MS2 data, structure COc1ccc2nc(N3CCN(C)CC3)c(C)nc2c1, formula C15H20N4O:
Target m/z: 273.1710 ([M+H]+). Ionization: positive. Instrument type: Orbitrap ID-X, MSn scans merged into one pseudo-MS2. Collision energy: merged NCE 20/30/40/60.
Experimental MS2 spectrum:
mz,intensity,formula
216.113,100,C12H14N3O+
273.171,44,C15H21N4O+
173.095,40,C10H11N3+
173.071,23,C10H9N2O+
201.090,11,C11H11N3O+
84.081,6,C5H10N+
95.049,6,
